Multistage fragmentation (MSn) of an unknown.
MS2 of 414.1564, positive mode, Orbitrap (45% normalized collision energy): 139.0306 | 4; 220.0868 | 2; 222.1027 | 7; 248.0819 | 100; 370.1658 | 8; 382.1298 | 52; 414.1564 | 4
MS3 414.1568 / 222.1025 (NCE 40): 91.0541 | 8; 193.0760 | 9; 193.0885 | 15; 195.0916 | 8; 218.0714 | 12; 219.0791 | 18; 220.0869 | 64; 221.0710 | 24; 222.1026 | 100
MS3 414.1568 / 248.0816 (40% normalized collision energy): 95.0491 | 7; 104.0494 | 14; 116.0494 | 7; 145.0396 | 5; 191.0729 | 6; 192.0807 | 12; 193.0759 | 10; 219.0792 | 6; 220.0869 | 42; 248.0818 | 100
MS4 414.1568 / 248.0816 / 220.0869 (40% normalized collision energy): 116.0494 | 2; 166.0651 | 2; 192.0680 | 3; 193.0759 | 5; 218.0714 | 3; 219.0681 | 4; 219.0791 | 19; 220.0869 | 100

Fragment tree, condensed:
C23H20N5O3+, minus C9H8N2O3 gives C14H12N3+
C23H20N5O3+, minus C8H10N2O2 gives C15H10N3O+, minus CO gives C14H10N3+
Which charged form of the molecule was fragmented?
[M+H]+
Empirical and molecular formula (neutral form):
C23H19N5O3
Structural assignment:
COC(=O)Nc1ccc(NC(=O)c2cn(-c3ccccc3)nc2-c2cccnc2)cc1
